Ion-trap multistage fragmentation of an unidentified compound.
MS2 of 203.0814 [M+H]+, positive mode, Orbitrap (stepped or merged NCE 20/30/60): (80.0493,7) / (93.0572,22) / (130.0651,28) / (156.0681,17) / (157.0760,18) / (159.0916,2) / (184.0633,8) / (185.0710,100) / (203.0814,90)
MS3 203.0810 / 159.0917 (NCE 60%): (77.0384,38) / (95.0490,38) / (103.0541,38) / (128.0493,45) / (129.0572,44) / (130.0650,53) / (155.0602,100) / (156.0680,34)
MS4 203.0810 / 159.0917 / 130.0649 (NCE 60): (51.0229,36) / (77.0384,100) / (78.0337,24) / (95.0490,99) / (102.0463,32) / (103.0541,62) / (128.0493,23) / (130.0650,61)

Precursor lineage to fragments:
C11H11N2O2+, minus CO2 gives C10H11N2+, minus CH3N gives C9H8N+
- Elemental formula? C11H10N2O2
- Assigned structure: O=C(O)c1cccn1Cc1ccncc1
- What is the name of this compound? 1-(pyridin-4-ylmethyl)-1H-pyrrole-2-carboxylic acid
